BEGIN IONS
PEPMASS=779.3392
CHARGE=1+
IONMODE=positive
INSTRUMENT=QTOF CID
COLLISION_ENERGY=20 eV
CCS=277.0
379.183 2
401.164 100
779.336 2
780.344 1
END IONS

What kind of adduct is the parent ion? [2M+Na]+
Predicted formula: C23H23FN2O2
